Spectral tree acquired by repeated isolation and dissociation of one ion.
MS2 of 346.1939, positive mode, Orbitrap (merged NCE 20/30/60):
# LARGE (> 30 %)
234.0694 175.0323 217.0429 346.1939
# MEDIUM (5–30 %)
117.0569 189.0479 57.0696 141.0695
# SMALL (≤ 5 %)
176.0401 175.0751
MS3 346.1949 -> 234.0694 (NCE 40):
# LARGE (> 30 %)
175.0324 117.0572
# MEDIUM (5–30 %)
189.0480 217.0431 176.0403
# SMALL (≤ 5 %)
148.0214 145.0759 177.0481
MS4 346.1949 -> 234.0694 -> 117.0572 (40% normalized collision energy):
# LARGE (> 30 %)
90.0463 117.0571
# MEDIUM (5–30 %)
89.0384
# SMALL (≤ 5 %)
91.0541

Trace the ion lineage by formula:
C19H28N3OS+ -(C8H16)-> C11H12N3OS+
Precursor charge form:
[M+H]+
Q: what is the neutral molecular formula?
C19H27N3OS
Which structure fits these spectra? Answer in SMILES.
CC(C)(C)CC(C)(C)NC(=O)CSc1ncc(-c2ccccc2)[nH]1
